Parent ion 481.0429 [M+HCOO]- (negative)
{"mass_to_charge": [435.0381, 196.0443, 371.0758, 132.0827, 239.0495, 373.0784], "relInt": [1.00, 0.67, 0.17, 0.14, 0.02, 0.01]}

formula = C19H21BrN2O3S
smiles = CC(Cc1cccc(Br)c1)NC(=O)N1CCS(=O)(=O)c2ccccc2C1
instrument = Bruker timsTOF Pro 2
collision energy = 20 eV
ccs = 194.2
